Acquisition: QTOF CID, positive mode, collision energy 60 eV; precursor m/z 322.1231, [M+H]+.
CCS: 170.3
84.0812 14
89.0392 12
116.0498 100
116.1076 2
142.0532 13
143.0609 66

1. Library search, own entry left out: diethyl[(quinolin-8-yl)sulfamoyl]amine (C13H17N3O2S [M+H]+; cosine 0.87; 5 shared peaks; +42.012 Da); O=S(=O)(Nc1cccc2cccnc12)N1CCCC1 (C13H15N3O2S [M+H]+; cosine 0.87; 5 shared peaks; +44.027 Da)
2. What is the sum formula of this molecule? C15H19N3O3S
3. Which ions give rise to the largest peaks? 143.0609 C9H7N2+, 84.0812 C5H10N+
4. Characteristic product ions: 84.0812 = tetrahydropyridinium (piperidine type)
5. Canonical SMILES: COC1CCN(S(=O)(=O)Nc2cccc3cccnc23)CC1
